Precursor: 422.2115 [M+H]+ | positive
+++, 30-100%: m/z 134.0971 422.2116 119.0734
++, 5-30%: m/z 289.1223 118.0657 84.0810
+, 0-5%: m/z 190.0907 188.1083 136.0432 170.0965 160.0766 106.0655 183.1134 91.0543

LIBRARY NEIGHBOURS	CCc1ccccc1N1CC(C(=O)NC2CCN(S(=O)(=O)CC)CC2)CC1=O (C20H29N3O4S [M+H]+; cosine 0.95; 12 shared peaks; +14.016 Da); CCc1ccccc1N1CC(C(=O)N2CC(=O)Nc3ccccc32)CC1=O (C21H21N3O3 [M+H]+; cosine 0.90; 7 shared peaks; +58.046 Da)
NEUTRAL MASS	421.2035
FORMULA	C21H31N3O4S
FRAGMENTS	190.0907 C8H16NO2S+, 134.0971 C9H12N+, 119.0734 C8H9N+, 118.0657 C8H8N+, 84.0810 C5H10N+
DIAGNOSTIC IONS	84.0810 = tetrahydropyridinium (piperidine type)
RDBE	8
SMILES	CCCS(=O)(=O)N1CCC(NC(=O)C2CC(=O)N(c3ccccc3CC)C2)CC1
INSTRUMENT	Bruker timsTOF Pro 2
COLLISION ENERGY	20/40/60 eV combined
CCS	196.0
